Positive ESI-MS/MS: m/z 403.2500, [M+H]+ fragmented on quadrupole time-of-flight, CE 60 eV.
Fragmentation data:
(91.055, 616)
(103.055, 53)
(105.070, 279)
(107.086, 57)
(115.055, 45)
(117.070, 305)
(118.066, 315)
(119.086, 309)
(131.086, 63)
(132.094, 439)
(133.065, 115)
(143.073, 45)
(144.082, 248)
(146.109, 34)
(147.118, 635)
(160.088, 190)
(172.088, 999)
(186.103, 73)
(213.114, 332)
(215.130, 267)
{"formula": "C25H30N4O", "precursor_ion": "C25H31N4O+", "groups": "amide; benzene ring", "smiles": "CC(C)(C)c1ccc(CCC(=O)N2CCn3c(Cc4ccccc4)nnc3C2)cc1"}
